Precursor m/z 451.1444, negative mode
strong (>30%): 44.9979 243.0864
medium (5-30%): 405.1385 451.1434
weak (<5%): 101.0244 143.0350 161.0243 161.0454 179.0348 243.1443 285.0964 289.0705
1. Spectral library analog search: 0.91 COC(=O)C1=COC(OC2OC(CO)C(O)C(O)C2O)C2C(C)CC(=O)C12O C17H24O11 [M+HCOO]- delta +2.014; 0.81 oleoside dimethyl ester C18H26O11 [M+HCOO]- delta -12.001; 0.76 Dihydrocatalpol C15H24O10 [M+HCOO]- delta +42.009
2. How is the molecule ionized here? [M+HCOO]-
3. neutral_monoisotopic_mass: 406.1475
4. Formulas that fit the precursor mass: C12H27ClN4O9 (-1.1 ppm), C19H20F2N4O4 (+2.3 ppm), C17H26O11 (-3.2 ppm), C13H23ClN8O5 (-4.4 ppm); 80 CHNOPSFCl formulas within 5 ppm
5. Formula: C17H26O11
6. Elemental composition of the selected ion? C18H27O13-
7. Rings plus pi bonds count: 5
8. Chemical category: Prenol lipids / Terpene glycosides
9. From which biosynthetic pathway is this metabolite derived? Terpenoids; Monoterpenoids; Iridoids monoterpenoids
10. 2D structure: COC(=O)C1=COC(OC2OC(CO)C(O)C(O)C2O)C2C1C(O)CC2(C)O
11. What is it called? Shanzhiside methyl ester
12. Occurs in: Barleria lupulina, Lamium amplexicaule and others
13. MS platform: Orbitrap ID-X
14. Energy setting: NCE 20%
